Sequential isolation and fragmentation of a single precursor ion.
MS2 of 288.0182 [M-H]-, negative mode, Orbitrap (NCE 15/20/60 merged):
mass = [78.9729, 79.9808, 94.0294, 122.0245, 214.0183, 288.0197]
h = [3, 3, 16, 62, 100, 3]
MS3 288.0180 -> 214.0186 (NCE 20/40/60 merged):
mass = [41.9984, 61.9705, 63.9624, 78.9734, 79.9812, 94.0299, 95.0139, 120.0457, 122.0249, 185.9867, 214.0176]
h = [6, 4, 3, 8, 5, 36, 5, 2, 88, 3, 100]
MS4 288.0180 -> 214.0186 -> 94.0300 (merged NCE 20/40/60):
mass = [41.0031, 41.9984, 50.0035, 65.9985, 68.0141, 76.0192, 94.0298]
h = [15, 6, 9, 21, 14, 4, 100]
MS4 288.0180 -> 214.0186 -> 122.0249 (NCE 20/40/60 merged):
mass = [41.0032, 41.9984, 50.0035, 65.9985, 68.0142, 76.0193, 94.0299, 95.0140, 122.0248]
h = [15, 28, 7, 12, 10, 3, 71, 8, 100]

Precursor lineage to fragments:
C10H10NO7S- -(C2H2O3)-> C8H8NO4S-
1. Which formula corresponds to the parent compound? C10H11NO7S
2. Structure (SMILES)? O=C(O)CONS(=O)(=O)c1ccc2c(c1)OCCO2
